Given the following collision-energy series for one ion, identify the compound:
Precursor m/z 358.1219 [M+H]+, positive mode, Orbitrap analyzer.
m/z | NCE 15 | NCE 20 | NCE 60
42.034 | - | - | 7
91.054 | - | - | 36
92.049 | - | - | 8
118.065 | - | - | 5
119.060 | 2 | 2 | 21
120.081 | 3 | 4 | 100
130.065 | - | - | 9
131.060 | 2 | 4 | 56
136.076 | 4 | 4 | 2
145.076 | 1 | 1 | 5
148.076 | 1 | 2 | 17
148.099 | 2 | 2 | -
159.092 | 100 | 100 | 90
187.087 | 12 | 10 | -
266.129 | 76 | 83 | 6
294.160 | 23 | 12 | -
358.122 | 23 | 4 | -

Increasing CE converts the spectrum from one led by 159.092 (C10H11N2+) to one led by 120.081 (C8H10N+).
formula: C18H19N3O3S
smiles: CN(C(=O)CN1c2ccccc2N(C2CC2)S1(=O)=O)c1ccccc1
